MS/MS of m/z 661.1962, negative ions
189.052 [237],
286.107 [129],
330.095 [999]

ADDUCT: [2M-H]-
NEUTRAL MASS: 331.1020
FORMULA: C18H15F2NO3
RDBE: 11
SMILES: O=C(O)C1CCN(C(=O)c2ccc(-c3ccc(F)cc3)cc2F)C1
INSTRUMENT: Bruker timsTOF Pro 2
COLLISION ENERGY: 40 eV
CCS: 245.1
